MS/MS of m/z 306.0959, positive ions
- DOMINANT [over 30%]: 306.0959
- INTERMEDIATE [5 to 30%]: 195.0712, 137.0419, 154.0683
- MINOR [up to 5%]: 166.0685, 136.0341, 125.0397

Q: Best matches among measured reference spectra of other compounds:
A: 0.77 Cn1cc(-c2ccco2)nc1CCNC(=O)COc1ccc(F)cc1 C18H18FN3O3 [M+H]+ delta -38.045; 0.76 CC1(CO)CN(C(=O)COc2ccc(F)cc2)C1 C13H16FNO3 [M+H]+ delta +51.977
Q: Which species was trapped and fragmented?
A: [M+H]+
Q: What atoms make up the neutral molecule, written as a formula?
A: C16H16FNO2S
Q: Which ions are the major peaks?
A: 195.0712 C10H13NOS+; 166.0685 C9H12NS+; 154.0683 C8H12NS+; 137.0419 C8H9S+
Q: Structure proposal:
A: O=C(COc1ccc(F)cc1)N1CCC(c2ccsc2)C1
Q: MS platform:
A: Orbitrap ID-X
Q: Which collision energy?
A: NCE 20
